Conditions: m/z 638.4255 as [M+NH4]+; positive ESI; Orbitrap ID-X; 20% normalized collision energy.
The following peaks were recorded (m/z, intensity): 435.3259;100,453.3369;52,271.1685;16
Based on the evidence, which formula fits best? C35H56O9
Structural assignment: C1C23CCC(OC4OCC(O)C(O)C4O)C(C)(C)C2CCC2C13CC(O)C1(C)C(C(C)CCC=C(C)C(=O)O)CC(O)C21C
